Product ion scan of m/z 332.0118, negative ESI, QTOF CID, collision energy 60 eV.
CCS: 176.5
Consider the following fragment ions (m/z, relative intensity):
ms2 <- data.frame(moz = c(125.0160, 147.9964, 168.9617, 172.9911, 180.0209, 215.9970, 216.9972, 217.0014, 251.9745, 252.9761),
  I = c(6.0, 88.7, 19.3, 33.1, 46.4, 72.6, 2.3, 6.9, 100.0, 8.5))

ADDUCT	[M-H]-
NEUTRAL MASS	333.0184
PRECURSOR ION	C14H8Cl2N5O-
FRAGMENTS	251.9745 C10H4Cl2N3O-; 215.9970 C10H3ClN3O-; 180.0209 C10H2N3O-; 172.9911 C9H2ClN2-
FORMULA	C14H9Cl2N5O
RDBE	12
GROUPS	amide; benzene ring; pyrazole; pyrimidine; aryl chloride
SMILES	O=C(Nc1cc(-c2cc(Cl)cc(Cl)c2)[nH]n1)c1ccncn1
